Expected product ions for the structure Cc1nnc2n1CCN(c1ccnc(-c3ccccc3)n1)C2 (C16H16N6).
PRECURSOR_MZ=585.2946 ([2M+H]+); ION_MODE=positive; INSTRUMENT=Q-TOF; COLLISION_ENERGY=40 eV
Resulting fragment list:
|| mz || I(rel) || ion ||
|| 147.068 || 3.2 ||  ||
|| 198.104 || 10.8 || C12H12N3+ ||
|| 210.103 || 3.3 || C13H12N3+ ||
|| 293.150 || 100.0 || C16H17N6+ ||
Ion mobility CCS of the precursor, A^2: 223.1
